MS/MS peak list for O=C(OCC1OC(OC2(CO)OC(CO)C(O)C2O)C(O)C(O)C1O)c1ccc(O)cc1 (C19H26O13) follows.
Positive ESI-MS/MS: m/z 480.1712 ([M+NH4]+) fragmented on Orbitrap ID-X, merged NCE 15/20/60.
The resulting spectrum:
m/z, Relative, label
69.0332, 7, C4H5O+
81.0332, 6, C5H5O+
85.0281, 10, C4H5O2+
95.0488, 7, C6H7O+
97.0281, 3, C5H5O2+
121.0282, 97, C7H5O2+
139.0389, 15, C7H7O3+
145.0494, 3, C6H9O4+
247.0601, 3, C13H11O5+
265.0707, 12, C13H13O6+
283.0814, 100, C13H15O7+
301.0922, 35, C13H17O8+
